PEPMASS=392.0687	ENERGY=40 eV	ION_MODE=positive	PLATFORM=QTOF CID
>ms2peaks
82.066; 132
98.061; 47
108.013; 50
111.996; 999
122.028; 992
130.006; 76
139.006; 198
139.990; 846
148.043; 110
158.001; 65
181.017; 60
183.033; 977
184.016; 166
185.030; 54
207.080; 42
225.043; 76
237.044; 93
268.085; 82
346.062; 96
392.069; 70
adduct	[M+H]+
neutral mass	391.0605
candidate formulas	C14H18ClN3O6S (+2.4 ppm), C15H19ClNO7P (+6.8 ppm), C15H14Cl2F3N5 (+9.2 ppm); 193 CHNOPSFCl formulas within 10 ppm
formula	C14H18ClN3O6S
rdbe	7
smiles	CS(=O)(=O)N(CC(=O)O)CC1CN(C(=O)c2ccc(Cl)cn2)CCO1
